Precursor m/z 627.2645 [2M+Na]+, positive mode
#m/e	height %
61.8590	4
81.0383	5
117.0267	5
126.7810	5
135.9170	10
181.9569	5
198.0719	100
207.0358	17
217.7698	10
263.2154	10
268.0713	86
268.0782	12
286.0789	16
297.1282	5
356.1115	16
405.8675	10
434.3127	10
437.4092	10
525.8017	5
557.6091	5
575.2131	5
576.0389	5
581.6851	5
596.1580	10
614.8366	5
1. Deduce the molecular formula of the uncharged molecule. C15H18N4O3
2. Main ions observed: 268.0713 C14H10N3O3+
3. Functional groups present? amide, lactam, imide, aniline nitrogen, urea, benzene ring
4. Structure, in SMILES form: O=C(NC(=O)CNc1cccc2c1CN(C)C2=O)NC1CC1
5. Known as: 3-cyclopropyl-1-{2-[(2-methyl-1-oxo-2,3-dihydro-1H-isoindol-4-yl)amino]acetyl}urea
6. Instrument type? Bruker timsTOF Pro 2
7. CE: 60 eV
8. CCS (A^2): 291.2
